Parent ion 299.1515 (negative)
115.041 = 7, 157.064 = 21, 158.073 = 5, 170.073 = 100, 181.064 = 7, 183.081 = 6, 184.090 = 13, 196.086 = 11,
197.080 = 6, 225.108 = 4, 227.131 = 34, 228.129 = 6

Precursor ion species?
[M-H]-
Neutral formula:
C16H20N4O2
Major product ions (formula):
227.131 C13H15N4-, 196.086 C12H10N3-, 170.073 C10H8N3-
Rings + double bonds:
9
Structure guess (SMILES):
c1cccc(-c2n[nH]c(C3CCN(CCC(=O)O)CC3)n2)c1
Instrument:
Bruker timsTOF Pro 2
Collision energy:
60 eV
Collision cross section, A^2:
185.4
